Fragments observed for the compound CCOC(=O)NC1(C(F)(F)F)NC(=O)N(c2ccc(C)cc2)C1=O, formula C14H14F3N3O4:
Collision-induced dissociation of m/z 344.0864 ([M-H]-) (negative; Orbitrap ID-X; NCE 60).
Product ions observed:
+++ (over 30%): 41.998,68.995 | ++ (5 to 30%): 76.000,78.015,103.995,124.001 | + (up to 5%): 43.018
